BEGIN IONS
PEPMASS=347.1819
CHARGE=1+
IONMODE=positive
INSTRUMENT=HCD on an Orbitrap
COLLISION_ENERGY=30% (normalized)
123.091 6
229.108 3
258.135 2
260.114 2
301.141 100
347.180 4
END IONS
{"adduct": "[M+H]+", "formula": "C16H22N6O3", "fragments": "301.141 C14H17N6O2+", "smiles": "CCOCCn1c(-n2nc(C)c(C)c2C)nc2c1c(=O)[nH]c(=O)n2C"}
